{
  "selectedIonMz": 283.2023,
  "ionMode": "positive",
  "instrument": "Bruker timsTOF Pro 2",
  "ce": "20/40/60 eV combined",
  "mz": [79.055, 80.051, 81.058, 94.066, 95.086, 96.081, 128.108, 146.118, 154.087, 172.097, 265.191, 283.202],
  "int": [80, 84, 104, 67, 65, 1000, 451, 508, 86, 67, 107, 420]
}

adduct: [M+H]+
candidate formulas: C12H27FN2O4 (-1.6 ppm), C15H26N2O3 (+2.4 ppm), C9H27N6O2P (+6.1 ppm), C13H23FN6 (-6.4 ppm); 10 CHNOPSFCl formulas within 10 ppm
formula: C15H26N2O3
precursor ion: C15H27N2O3+
fragments: 146.118 C7H16NO2+, 128.108 C7H14NO+, 96.081 C6H10N+
smiles: COCC1(O)CCN(C(=O)NCC2=CCCCC2)CC1
